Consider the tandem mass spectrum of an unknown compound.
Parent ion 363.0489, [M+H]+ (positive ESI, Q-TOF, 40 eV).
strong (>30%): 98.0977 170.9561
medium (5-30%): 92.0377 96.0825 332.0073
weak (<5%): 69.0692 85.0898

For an [M+H]+ ion, the uncharged species has mass 363.0489 - 1.0073 = 362.0416 Da.
Allowing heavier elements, C12H19BrN4O2S fits at +1.1 ppm (RDBE 5).
Interpretation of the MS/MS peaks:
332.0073 C11H15BrN3O2S+, loss of methylamine (CH5N)
170.9561 C5H4BrN2+, loss of C7H16N2O2S
98.0977 C6H12N+, loss of C6H8BrN3O2S
96.0825 C6H10N+, loss of C6H10BrN3O2S
92.0377 C5H4N2+, loss of C7H16BrN2O2S
Annotated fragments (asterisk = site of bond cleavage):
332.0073 *CC1CCN(S(=O)(=O)c2cc(Br)cnc2N)CC1
170.9561 *c1cc(Br)cnc1N
96.0825 *CC1CCN(*)CC1
92.0377 *c1cnc(N)c(*)c1
With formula C12H19BrN4O2S, the structure that explains the spectrum is CNCC1CCN(S(=O)(=O)c2cc(Br)cnc2N)CC1.
